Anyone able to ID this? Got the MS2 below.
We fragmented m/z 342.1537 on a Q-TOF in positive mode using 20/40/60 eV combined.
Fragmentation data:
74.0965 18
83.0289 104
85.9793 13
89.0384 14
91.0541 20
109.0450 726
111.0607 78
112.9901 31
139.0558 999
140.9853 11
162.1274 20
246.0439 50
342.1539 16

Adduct [M+H]+ -> M = 342.1537 - 1.0073 = 341.1464 Da
Of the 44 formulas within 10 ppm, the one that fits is C17H24FNO3S (+1.0 ppm, RDBE 6).
Fragment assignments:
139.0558 C8H8FO+, loss of C9H17NO2S
111.0607 C7H8F+, loss of C10H17NO3S
109.0450 C7H6F+, loss of C10H19NO3S; fluorobenzyl
83.0289 C5H4F+, loss of C12H21NO3S
Here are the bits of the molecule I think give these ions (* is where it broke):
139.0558 *Cc1cc(F)ccc1OC
111.0607 *Cc1cc(F)ccc1*
109.0450 *Cc1cc(F)ccc1*
Verdict: 2-[(5-fluoro-2-methoxyphenyl)methanesulfinyl]-N-(4-methylcyclohexyl)acetamide, formula C17H24FNO3S, SMILES COc1ccc(F)cc1CS(=O)CC(=O)NC1CCC(C)CC1.
